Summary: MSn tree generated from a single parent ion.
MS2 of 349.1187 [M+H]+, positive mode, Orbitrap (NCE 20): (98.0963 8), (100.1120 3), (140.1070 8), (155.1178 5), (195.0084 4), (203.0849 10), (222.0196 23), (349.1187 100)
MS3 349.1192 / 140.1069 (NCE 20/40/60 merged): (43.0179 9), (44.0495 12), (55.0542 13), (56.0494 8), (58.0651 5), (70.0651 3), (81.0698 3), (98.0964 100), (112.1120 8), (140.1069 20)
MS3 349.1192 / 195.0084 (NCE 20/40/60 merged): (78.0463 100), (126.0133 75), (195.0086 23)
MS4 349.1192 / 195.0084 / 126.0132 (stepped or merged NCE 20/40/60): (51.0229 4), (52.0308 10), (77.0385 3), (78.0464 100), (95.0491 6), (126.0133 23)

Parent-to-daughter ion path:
C15H20F3N2O2S+, minus C7H6F3NOS gives C8H14NO+
1. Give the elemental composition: C15H19F3N2O2S
2. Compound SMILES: O=C(CN=S(=O)(c1ccccc1)C(F)(F)F)N1CCCCCC1
